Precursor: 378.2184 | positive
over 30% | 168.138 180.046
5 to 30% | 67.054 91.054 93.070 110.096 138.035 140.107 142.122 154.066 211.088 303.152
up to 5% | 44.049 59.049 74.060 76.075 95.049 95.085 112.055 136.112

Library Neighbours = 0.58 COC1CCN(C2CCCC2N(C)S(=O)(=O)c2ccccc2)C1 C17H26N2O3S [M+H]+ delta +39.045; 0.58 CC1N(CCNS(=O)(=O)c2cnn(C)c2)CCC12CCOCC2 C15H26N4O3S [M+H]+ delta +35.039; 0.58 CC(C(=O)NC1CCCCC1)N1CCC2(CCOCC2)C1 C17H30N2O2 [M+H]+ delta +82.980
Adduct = [M+H]+
Formula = C20H28FN3O3
Fragments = 211.088 C10H12FN2O2+; 180.046 C9H7FNO2+; 168.138 C10H18NO+; 138.035 C7H5FNO+; 93.070 C7H9+
Smiles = COCCN1C2CCC1CC(N(C)C(=O)c1ccc(NC(C)=O)c(F)c1)C2
Instrument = Orbitrap ID-X
Collision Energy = 45% (normalized)
